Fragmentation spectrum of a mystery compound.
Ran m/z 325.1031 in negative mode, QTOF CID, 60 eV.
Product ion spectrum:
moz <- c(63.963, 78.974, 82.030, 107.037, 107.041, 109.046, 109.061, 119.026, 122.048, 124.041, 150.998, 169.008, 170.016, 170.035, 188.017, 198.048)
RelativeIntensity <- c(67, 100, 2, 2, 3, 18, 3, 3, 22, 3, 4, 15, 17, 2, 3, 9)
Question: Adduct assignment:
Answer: [M-H]-
Question: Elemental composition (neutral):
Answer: C15H19FN2O3S
Question: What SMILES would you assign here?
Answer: O=C1CCC(NS(=O)(=O)Cc2cccc(F)c2)C2(CCC2)N1
